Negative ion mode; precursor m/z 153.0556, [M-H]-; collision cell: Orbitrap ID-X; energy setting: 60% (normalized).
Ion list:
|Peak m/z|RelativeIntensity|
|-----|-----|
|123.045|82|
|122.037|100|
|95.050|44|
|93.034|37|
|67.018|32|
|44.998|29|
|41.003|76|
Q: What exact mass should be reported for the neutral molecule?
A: 154.0630
Q: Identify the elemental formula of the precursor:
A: C8H9O3-
Q: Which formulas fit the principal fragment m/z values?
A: 123.045 C7H7O2-, 122.037 C7H6O2-, 95.050 C6H7O-
Q: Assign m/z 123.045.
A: C7H7O2-
Q: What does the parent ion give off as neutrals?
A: CH2O (formaldehyde) to 123.045
Q: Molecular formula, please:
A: C8H10O3
Q: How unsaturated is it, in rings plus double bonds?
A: 4
Q: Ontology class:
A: Benzenoids > Phenols > Tyrosols and derivatives
Q: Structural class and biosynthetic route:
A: Shikimates and Phenylpropanoids > Phenylethanoids (C6-C2)
Q: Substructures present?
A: phenol; alcohol; benzene ring
Q: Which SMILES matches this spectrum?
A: OCCc1ccc(O)c(O)c1
Q: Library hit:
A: Hydroxytyrosol
